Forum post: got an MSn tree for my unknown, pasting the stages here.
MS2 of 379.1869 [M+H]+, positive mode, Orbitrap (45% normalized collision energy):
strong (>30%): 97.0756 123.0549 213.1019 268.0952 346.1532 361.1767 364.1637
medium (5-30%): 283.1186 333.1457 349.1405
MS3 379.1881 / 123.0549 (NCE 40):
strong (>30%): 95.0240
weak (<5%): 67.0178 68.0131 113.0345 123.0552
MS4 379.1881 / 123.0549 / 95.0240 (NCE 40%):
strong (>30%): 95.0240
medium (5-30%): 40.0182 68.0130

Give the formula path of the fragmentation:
C20H23N6O2+, minus C14H16N4O gives C6H7N2O+, minus C2H4 gives C4H3N2O+
Question: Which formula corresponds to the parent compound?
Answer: C20H22N6O2
Question: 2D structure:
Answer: CCn1nccc1C(=O)Nc1cc(-c2cc3c(OC)cccc3n2CC)[nH]n1
